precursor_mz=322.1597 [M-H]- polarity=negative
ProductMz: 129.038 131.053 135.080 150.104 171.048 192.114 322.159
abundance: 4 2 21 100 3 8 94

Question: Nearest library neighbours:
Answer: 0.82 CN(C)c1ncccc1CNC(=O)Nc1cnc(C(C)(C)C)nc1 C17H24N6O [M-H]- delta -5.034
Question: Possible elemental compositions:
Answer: C16H25N3O2S (+0.7 ppm), C15H27ClFNO3 (+1.9 ppm), C14H30NO3PS (-4.4 ppm); 27 CHNOPSFCl formulas within 10 ppm
Question: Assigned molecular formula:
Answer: C16H25N3O2S
Question: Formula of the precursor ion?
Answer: C16H24N3O2S-
Question: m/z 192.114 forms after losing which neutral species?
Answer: C6H10OS
Question: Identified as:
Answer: N-(2-methyl-4,5,6,7-tetrahydro-2H-indazol-3-yl)-2-{[(oxan-2-yl)methyl]sulfanyl}acetamide
Question: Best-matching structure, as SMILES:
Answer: Cn1nc2c(c1NC(=O)CSCC1CCCCO1)CCCC2
Question: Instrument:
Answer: Bruker timsTOF Pro 2
Question: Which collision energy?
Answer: 20/40/60 eV combined
Question: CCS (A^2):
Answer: 191.5
